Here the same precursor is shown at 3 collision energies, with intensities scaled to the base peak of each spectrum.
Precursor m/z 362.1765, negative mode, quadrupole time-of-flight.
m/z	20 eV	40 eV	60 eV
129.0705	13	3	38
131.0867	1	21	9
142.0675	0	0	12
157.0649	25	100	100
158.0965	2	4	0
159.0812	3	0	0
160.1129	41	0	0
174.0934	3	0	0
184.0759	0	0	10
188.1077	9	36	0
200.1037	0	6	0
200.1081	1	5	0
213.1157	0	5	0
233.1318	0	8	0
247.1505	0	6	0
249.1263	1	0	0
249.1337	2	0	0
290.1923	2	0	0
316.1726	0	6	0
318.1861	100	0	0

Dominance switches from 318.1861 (C22H24NO-) to 157.0649 (C11H9O-) across the collision energy range.
ADDUCT	[M-H]-
FRAGMENTS	318.1861 C22H24NO-; 188.1077 C12H14NO-; 184.0759 C12H10NO-; 160.1129 C11H14N-; 157.0649 C11H9O-; 142.0675 C10H8N-; 131.0867 C10H11-; 129.0705 C10H9-
FORMULA	C23H25NO3
NAME	1-[2-(2-methylphenyl)cyclopropanecarbonyl]-4-phenylpiperidine-4-carboxylic acid
SMILES	Cc1ccccc1C1CC1C(=O)N1CCC(C(=O)O)(c2ccccc2)CC1
